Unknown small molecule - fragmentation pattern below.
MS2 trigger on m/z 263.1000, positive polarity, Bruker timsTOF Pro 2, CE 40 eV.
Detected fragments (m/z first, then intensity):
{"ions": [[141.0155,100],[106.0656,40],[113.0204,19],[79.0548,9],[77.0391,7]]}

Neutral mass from [M+H]+: 263.1000 - 1.0073 = 262.0927 Da.
Of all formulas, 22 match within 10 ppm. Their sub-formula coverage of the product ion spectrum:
C9H10N8O2 +0.2 ppm, 100%
C14H12F2N2O +3.6 ppm, 100%
C8H14N4O6 +5.3 ppm, 100%
Tie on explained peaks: C14H12F2N2O vs C9H10N8O2. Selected C14H12F2N2O at +3.6 ppm, RDBE 9.
Main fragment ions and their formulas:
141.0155 C7H3F2O+, loss of C7H10N2
113.0204 C6H3F2+, loss of C8H10N2O
106.0656 C7H8N+, loss of C7H5F2NO
77.0391 C6H5+, loss of C8H8F2N2O; phenyl
Taken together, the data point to Cc1cccnc1CNC(=O)c1ccc(F)cc1F (C14H12F2N2O).
